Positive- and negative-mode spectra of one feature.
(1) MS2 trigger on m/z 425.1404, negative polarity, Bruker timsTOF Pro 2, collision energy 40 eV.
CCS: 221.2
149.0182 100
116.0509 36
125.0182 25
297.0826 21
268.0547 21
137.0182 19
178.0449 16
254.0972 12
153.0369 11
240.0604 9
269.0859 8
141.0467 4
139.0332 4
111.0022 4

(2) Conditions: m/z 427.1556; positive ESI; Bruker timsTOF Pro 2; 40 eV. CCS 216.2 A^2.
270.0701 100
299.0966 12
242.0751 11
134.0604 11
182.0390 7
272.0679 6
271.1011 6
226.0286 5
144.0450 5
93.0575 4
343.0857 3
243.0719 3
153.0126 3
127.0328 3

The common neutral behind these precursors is 426.1477 from 425.1404 as [M-H]-, 426.1483 from 427.1556 as [M+H]+.
1. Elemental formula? C20H22N6O3S
2. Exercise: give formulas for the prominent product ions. from the [M-H]- precursor, 297.0826 C15H13N4OS-; 178.0449 C8H8N3S-; 149.0182 C7H5N2S-; 137.0182 C6H5N2S-; 125.0182 C5H5N2S-
3. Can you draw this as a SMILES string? CC(C)(C)OC(=O)N1CCc2nc(NC(=O)c3cn(-c4ccccc4)nn3)sc2C1
